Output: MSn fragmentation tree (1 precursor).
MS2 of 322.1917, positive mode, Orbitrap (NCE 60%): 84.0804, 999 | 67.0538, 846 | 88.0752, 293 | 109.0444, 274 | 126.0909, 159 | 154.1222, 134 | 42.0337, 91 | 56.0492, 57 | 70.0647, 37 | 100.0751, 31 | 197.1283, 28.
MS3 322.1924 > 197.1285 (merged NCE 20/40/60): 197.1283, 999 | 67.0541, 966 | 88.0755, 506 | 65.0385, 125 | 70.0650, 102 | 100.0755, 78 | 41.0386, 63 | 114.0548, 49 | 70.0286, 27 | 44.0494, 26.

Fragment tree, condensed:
C17H25FN3O2+ -(C7H8FN)-> C10H17N2O2+
Q: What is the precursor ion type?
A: [M+H]+
Q: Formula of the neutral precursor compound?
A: C17H24FN3O2
Q: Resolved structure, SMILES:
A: O=C(NCc1ccc(F)cc1)NCC1(N2CCOCC2)CCC1
